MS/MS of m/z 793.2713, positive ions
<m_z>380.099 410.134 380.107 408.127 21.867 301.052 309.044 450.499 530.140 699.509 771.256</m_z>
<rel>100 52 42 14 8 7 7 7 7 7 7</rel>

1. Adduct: [2M+Na]+
2. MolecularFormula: C18H20ClN7O
3. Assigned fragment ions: 380.099 C16H16ClN7NaO+
4. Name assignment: 1-(2-chlorophenyl)-5-propyl-N-[1-(4H-1,2,4-triazol-3-yl)cyclobutyl]-1H-1,2,4-triazole-3-carboxamide
5. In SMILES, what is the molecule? CCCc1nc(C(=O)NC2(c3nnc[nH]3)CCC2)nn1-c1ccccc1Cl
6. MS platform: Bruker timsTOF Pro 2
7. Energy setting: 60 eV
8. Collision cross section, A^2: 282.2
